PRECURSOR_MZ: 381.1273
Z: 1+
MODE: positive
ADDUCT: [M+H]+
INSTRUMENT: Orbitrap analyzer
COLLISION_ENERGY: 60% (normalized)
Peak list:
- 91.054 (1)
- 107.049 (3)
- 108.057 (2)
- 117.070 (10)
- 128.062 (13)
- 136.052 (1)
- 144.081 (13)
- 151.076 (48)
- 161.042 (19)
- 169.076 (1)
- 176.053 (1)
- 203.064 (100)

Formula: C21H20N2O3S
Class: Naphthothiazoles
Smiles: c1ccc2c(c1)-c1nc(NC(=O)Cc3ccc(OC)c(OC)c3)sc1CC2
